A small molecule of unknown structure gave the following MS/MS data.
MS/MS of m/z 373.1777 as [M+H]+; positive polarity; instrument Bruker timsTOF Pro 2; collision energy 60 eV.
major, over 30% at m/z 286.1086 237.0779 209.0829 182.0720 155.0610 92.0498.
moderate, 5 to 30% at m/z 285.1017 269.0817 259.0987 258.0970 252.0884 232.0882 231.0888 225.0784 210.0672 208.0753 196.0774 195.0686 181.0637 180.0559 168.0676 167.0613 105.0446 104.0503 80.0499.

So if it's [M+H]+, the molecule itself is 373.1777 - 1.0073 = 372.1704 Da.
Exam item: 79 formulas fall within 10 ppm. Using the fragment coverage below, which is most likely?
C21H20N6O +1.5 ppm, 96%
C18H21FN6O2 -1.6 ppm, 86%
C19H25N4O2P -2.9 ppm, 90%
Formula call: C21H20N6O | +1.5 ppm | RDBE 15
Taking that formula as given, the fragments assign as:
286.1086 C17H12N5+, loss of C4H9NO
237.0779 C13H9N4O+, loss of C8H12N2
225.0784 C12H9N4O+, loss of C9H12N2
209.0829 C12H9N4+, loss of C9H12N2O
180.0559 C11H6N3+, loss of C10H15N3O
92.0498 C6H6N+, loss of C15H15N5O
80.0499 C5H6N+, loss of C16H15N5O
Product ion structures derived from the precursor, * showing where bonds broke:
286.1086 *c1cc(-c2cccnc2)nc2c1cnn2Cc1cccnc1
225.0784 *C(=O)c1cc(-c2cccnc2)nc2c1cnn2*
92.0498 *Cc1cccnc1
The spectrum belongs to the C21H20N6O compound CCCNC(=O)c1cc(-c2cccnc2)nc2c1cnn2Cc1cccnc1.
